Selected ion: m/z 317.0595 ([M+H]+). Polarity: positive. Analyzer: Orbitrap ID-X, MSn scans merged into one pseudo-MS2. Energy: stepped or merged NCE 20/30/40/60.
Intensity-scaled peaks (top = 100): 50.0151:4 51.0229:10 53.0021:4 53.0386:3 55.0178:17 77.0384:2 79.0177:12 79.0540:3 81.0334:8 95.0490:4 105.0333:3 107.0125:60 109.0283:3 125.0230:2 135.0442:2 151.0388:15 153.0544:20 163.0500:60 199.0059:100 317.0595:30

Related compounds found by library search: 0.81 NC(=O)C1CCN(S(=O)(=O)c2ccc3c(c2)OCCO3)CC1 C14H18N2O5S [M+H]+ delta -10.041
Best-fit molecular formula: C15H12N2O4S
Identify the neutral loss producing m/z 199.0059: C7H6N2
Deduced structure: O=S(=O)(c1ccc2c(c1)OCCO2)n1cnc2ccccc21
Compound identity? 1-(2,3-dihydro-1,4-benzodioxin-6-ylsulfonyl)-1H-benzimidazole
